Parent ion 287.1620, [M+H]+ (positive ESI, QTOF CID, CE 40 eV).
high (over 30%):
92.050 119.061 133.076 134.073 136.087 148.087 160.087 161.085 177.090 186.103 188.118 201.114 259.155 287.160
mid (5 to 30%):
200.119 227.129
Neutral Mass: 286.1542
Formula: C14H18N6O
Rdbe: 9
Smiles: C1C(OC)C(c2c[nH]nn2)CN1c1ccnc(C2CC2)n1
Name: 2-cyclopropyl-4-[(3S,4S)-3-methoxy-4-(1H-1,2,3-triazol-4-yl)pyrrolidin-1-yl]pyrimidine
